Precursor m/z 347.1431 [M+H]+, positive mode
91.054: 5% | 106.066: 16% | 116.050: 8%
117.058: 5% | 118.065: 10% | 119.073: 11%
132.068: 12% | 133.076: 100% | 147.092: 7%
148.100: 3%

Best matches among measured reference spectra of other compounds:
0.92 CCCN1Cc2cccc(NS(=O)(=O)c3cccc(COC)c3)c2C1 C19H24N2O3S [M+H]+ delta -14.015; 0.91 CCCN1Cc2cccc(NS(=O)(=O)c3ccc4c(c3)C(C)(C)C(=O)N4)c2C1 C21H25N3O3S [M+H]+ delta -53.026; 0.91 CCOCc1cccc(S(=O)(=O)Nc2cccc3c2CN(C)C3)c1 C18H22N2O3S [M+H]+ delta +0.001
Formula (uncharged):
C18H22N2O3S
Output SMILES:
COc1c(C)cc(S(=O)(=O)Nc2cccc3c2CN(C)C3)cc1C
MS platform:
Bruker timsTOF Pro 2
CE:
60 eV
CCS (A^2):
187.0
